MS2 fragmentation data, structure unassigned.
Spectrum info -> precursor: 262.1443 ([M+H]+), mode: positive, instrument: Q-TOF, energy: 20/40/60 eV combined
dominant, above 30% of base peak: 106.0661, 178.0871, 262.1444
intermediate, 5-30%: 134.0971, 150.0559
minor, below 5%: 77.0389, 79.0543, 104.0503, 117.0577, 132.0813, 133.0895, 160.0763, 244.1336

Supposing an [M+H]+ ion, M works out to 262.1443 - 1.0073 = 261.1370 Da.
Exam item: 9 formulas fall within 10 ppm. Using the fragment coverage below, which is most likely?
C15H19NO3 +2.0 ppm, 100%
C9H20N5O2P +6.0 ppm, 78%
C8H16FN7O2 +7.9 ppm, 82%
On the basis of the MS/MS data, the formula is C15H19NO3 (+2.0 ppm; 7 rings and double bonds).
How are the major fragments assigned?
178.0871 C10H12NO2+, loss of C5H8O
160.0763 C10H10NO+, loss of C5H10O2
150.0559 C8H8NO2+, loss of C7H12O
134.0971 C9H12N+, loss of C6H8O3
132.0813 C9H10N+, loss of C6H10O3
106.0661 C7H8N+, loss of C8H12O3
77.0389 C6H5+, loss of C9H15NO3; phenyl
Parts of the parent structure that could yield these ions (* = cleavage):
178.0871 *N1CCCc2c(C(=O)O)cccc21
134.0971 *c1cccc2c1CCCN2*
132.0813 *c1cccc2c1CCCN2*
Pretty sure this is 1-(2-methylbutanoyl)-1,2,3,4-tetrahydroquinoline-5-carboxylic acid, C15H19NO3, SMILES CCC(C)C(=O)N1CCCc2c(C(=O)O)cccc21.
